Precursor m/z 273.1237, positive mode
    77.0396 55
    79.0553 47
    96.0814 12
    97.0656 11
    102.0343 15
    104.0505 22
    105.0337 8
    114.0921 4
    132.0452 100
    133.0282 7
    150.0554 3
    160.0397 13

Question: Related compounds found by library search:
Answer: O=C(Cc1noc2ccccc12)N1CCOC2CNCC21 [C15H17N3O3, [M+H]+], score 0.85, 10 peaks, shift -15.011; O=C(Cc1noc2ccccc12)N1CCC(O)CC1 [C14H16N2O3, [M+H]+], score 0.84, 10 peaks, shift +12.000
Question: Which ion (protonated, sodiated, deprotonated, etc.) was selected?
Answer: [M+H]+
Question: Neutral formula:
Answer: C15H16N2O3
Question: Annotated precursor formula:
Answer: C15H17N2O3+
Question: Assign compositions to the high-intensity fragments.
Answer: 160.0397 C9H6NO2+; 132.0452 C8H6NO+; 104.0505 C7H6N+; 102.0343 C7H4N+; 97.0656 C6H9O+; 96.0814 C6H10N+; 79.0553 C6H7+; 77.0396 C6H5+
Question: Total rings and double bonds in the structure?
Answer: 9
Question: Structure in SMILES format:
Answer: O=C(Cc1noc2ccccc12)NC1CC2CCC1O2
Question: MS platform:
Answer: Bruker timsTOF Pro 2
Question: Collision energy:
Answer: 40 eV
Question: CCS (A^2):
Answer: 165.6
